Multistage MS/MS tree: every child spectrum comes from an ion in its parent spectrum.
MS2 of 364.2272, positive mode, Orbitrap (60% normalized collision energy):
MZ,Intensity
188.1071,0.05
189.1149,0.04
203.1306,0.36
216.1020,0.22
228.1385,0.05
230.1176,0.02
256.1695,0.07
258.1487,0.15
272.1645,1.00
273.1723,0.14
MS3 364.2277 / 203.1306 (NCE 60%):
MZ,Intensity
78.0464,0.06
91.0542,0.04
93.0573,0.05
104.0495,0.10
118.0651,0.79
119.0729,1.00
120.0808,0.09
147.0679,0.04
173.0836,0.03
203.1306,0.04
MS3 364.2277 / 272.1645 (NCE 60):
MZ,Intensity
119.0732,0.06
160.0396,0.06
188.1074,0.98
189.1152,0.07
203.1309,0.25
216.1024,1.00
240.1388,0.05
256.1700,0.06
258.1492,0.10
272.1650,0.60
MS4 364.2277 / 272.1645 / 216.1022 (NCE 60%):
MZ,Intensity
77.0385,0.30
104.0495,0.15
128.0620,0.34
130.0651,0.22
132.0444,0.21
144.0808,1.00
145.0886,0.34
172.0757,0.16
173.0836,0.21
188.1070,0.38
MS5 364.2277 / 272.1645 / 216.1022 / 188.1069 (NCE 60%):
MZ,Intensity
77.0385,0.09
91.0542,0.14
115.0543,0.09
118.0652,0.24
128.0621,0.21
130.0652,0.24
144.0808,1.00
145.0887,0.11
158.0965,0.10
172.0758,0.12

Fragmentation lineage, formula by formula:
C24H30NO2+, minus C11H13O gives C13H17NO+
C24H30NO2+, minus C7H8 gives C17H22NO2+, minus C4H8 gives C13H14NO2+, minus CO gives C12H14NO+
What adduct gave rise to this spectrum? [M+H]+. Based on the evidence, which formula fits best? C24H29NO2. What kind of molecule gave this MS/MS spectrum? Organoheterocyclic compounds > Quinolines and derivatives > Benzoquinolines. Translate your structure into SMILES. CC1(C)CC(=O)C2=C(C1)NC1=C(C(=O)CC(C)(C)C1)C2Cc1ccccc1. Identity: 9-Benzyl-3,3,6,6-tetramethyl-3,4,6,7,9,10-hexahydro-1,8(2H,5H)-acridinedione.
